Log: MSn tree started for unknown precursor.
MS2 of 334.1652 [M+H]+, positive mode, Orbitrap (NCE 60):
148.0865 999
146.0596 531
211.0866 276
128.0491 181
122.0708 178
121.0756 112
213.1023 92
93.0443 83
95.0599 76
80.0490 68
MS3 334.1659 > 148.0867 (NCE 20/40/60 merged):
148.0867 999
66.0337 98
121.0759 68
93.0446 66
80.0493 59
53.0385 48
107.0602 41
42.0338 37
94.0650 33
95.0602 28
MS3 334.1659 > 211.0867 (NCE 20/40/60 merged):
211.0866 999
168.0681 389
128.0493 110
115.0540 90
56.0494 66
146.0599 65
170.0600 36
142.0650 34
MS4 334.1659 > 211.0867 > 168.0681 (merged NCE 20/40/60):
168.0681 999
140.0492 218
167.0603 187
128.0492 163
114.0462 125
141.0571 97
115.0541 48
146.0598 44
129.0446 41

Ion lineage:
C19H20N5O+ -(C11H10N2O)-> C8H10N3+
C19H20N5O+ -(C6H9N3)-> C13H11N2O+ -(C2H3O)-> C11H8N2+
State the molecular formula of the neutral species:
C19H19N5O
What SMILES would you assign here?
Cc1ccc(N2CC(N(C)C(=O)c3nccc4ccccc34)C2)nn1
Compound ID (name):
N-methyl-N-[1-(6-methylpyridazin-3-yl)azetidin-3-yl]isoquinoline-1-carboxamide
